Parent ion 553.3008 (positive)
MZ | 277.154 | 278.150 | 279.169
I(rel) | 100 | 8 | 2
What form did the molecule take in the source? [2M+H]+. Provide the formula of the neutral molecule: C15H20N2O3. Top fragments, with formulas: 277.154 C15H21N2O3+. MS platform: Bruker timsTOF Pro 2. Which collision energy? 20 eV. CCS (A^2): 226.2.
